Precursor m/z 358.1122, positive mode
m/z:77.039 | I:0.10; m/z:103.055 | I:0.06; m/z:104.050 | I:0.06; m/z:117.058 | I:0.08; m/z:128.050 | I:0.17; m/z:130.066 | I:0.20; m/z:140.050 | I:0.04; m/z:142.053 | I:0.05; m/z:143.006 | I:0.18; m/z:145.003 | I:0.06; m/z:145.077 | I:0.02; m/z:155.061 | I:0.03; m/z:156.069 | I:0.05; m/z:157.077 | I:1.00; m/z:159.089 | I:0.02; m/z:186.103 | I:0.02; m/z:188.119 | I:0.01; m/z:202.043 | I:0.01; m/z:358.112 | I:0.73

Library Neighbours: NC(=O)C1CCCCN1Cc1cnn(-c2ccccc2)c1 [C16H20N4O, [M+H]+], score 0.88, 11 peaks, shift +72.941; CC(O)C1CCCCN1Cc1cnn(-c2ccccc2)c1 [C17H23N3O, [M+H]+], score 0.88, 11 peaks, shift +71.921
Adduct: [M+H]+
Formula: C19H17ClFN3O
Fragments: 143.006 C7H5ClF+, 140.050 C10H6N+, 128.050 C9H6N+, 77.039 C6H5+
Diagnostic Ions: 77.039 = phenyl
Rdbe: 12
Smiles: CN(Cc1cnn(-c2ccccc2)c1)C(=O)Cc1c(F)cccc1Cl
Instrument: Bruker timsTOF Pro 2
Collision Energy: 20/40/60 eV combined
Ccs: 182.7
